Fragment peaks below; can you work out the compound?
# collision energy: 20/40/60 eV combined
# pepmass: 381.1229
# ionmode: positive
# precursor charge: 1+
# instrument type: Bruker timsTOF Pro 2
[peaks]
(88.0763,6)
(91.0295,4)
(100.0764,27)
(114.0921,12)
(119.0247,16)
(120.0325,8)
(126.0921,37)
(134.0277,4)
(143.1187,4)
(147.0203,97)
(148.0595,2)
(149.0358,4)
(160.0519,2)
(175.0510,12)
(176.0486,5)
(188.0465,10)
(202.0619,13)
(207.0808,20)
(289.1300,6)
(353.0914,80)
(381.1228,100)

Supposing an [M+H]+ ion, M works out to 381.1229 - 1.0073 = 380.1156 Da.
Formula: C16H20N4O5S, +0.5 ppm, RDBE 9 (one of 149 candidates at 10 ppm).
With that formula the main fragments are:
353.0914 C14H17N4O5S+, loss of ethylene (C2H4)
202.0619 C10H8N3O2+, loss of C6H13NO3S
175.0510 C9H7N2O2+, loss of C7H14N2O3S
147.0203 C7H3N2O2+, loss of C9H18N2O3S
119.0247 C6H3N2O+, loss of C10H18N2O4S
Cleaved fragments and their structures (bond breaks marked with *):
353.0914 *c1noc2ncc(C(=O)N3CC(S(=O)(=O)N4CCOCC4)C3)cc12
175.0510 *C(=O)c1cnc2onc(CC)c2c1
147.0203 *C(=O)c1cnc2onc(*)c2c1
119.0247 *c1cnc2onc(*)c2c1
Hence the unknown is CCc1noc2ncc(C(=O)N3CC(S(=O)(=O)N4CCOCC4)C3)cc12, corresponding to C16H20N4O5S.
